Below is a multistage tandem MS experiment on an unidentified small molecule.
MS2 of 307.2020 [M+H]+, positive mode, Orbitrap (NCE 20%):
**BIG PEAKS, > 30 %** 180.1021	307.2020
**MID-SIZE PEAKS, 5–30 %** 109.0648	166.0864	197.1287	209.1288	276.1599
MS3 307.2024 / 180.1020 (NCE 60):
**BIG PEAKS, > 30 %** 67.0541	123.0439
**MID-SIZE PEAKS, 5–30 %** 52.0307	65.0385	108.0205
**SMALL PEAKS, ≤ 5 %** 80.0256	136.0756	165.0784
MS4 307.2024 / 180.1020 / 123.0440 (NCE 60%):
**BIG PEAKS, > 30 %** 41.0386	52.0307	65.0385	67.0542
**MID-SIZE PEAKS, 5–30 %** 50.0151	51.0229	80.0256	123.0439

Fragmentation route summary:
C17H27N2O3+, minus C7H13NO gives C10H14NO2+, minus C3H7N gives C7H7O2+
- Provide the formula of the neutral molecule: C17H26N2O3
- Any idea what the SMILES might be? C1CN(C(=O)c2ccc(CC)o2)CCC2(CCOCC2)N1C
